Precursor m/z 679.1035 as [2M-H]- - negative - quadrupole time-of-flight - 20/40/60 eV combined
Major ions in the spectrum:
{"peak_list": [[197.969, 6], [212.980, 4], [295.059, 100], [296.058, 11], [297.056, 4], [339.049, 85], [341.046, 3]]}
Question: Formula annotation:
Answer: C14H16N2O4S2
Question: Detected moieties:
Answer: carboxylic acid; sulfonamide; pyridine; pyrrolidine; thiophene
Question: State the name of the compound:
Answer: 2-ethyl-1-{thieno[3,2-b]pyridine-6-sulfonyl}pyrrolidine-3-carboxylic acid
Question: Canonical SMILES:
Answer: C1(C(=O)O)CCN(S(=O)(=O)c2cnc3ccsc3c2)C1CC
